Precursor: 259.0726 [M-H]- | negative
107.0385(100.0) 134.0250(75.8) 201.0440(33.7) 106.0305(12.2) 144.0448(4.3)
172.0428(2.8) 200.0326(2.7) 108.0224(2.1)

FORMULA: C13H12N2O4
SMILES: NC(=O)COc1ccc(NC(=O)c2ccoc2)cc1
INSTRUMENT: Bruker timsTOF Pro 2
COLLISION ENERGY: 40 eV
CCS: 162.4
